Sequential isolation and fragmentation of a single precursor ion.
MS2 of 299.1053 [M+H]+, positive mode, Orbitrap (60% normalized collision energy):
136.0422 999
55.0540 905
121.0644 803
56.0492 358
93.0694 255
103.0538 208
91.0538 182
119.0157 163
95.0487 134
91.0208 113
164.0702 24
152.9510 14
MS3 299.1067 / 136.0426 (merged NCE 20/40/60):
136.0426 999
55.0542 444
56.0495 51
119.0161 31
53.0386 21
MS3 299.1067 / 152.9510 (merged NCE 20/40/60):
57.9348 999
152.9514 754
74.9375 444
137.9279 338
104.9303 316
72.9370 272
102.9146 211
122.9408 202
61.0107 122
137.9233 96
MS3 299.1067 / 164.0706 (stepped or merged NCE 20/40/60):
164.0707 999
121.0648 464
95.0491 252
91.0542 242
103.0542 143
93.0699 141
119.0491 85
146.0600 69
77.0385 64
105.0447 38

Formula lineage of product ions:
C13H19N2O4S+, minus C9H9NO2 gives C4H10NO2S+
C13H19N2O4S+, minus C4H9NO2S gives C9H10NO2+
formula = C13H18N2O4S
smiles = O=C(NCCc1ccc(O)cc1)NC1CCS(=O)(=O)C1
